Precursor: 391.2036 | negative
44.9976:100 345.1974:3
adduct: [M+HCOO]-
formula: C20H27FN2O2
smiles: O=C(CCC1CCCC1)NCC1CC(=O)N(Cc2ccc(F)cc2)C1
instrument: Orbitrap ID-X
collision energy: NCE 20
